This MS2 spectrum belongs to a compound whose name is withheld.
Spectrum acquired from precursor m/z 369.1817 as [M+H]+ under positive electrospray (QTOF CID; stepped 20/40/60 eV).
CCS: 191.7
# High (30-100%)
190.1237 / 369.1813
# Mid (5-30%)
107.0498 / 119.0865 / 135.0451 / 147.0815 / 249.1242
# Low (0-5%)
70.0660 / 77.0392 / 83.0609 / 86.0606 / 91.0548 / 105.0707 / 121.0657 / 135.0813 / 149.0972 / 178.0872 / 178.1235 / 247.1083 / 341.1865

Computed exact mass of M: 368.1736
Peak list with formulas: 249.1242 C13H17N2O3+, 190.1237 C12H16NO+, 178.1235 C11H16NO+, 147.0815 C10H11O+, 135.0451 C8H7O2+, 121.0657 C8H9O+, 119.0865 C9H11+, 107.0498 C7H7O+
Write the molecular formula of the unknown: C21H24N2O4
Structure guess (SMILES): Cc1ccc2c(c1)CN(C(C)C(=O)NCc1ccc(C(=O)O)cc1)CCO2
